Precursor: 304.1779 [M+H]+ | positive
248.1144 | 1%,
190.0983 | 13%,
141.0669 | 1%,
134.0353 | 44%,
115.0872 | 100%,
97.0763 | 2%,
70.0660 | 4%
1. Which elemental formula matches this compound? C15H21N5O2
2. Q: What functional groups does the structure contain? lactam; nitrile; urea
3. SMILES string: CC(C)(C)n1cc(C#N)cc1NC(=O)NC1CCCNC1=O
4. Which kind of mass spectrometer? Bruker timsTOF Pro 2
5. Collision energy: 20 eV
6. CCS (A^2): 178.3
